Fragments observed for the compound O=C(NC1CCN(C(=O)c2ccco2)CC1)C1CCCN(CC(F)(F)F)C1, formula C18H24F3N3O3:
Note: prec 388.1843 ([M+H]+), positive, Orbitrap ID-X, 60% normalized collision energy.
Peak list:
30-100%	95.0125 [C5H3O2+],166.0837 [C7H11F3N+]
5-30%	55.0540 [C4H7+],67.0540 [C5H7+],110.0209 [C3H3F3N+],124.0386 [C6H6NO2+],126.0523 [C4H7F3N+],138.0523 [C5H7F3N+],178.0862 [C10H12NO2+]
0-5%	112.0366 [C3H5F3N+]
